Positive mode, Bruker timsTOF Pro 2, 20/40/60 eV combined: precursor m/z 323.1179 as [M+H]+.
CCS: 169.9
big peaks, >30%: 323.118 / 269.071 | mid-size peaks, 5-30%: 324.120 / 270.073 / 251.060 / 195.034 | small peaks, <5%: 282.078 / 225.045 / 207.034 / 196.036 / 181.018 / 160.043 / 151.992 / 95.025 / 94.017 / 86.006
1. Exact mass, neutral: 322.1100
2. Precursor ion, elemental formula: C14H19N4O3S+
3. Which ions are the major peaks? 269.071 C10H13N4O3S+, 251.060 C10H11N4O2S+, 195.034 C7H7N4OS+, 151.992 C5H2N3OS+
4. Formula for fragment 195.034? C7H7N4OS+
5. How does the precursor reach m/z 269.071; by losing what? C4H6
6. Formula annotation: C14H18N4O3S
7. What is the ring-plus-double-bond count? 8
8. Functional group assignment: aniline nitrogen; morpholine
9. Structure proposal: c1cc(-c2nnc(N3CCOC(COCC4CC4)C3)s2)no1
10. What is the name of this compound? 2-[(cyclopropylmethoxy)methyl]-4-[5-(1,2-oxazol-3-yl)-1,3,4-thiadiazol-2-yl]morpholine
